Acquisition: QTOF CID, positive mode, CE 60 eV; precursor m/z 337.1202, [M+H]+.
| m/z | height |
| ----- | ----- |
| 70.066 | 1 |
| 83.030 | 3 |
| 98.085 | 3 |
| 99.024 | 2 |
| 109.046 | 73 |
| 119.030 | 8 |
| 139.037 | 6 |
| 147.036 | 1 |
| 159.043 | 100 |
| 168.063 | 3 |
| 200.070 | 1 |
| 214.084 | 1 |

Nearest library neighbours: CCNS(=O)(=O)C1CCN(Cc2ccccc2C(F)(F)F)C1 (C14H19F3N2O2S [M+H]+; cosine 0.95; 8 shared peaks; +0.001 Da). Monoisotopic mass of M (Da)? 336.1119. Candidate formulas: C14H19F3N2O2S (+2.9 ppm), C15H22ClFO5 (-3.1 ppm), C10H19F3N2O7 (-4.5 ppm), C7H16F4N8OS (+7.5 ppm); 80 CHNOPSFCl formulas within 10 ppm. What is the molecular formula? C14H19F3N2O2S. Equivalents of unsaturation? 5. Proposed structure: CS(=O)(=O)N1CCCN(Cc2ccccc2C(F)(F)F)CC1.
